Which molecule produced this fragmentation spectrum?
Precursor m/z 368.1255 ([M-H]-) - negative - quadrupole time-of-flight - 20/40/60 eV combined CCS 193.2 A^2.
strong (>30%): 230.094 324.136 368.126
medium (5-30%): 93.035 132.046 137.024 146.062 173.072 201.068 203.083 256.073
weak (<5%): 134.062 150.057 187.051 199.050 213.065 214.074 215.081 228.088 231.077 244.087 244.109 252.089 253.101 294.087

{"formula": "C19H19N3O5", "groups": "carboxylic acid, amide, pyridine, furan", "smiles": "Cc1oc(CN(C)C(=O)c2cc(C3CC3)nc3onc(C)c23)cc1C(=O)O"}
